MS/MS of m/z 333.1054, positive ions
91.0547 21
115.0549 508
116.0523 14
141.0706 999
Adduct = [M+H]+
Formula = C20H16N2OS
Fragments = 141.0706 C11H9+
Rdbe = 14
Groups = thioether, benzene ring
Smiles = S(Cc1cccc2ccccc12)c1nnc(Cc2ccccc2)o1
Instrument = Bruker timsTOF Pro 2
Collision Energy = 60 eV
Ccs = 176.3
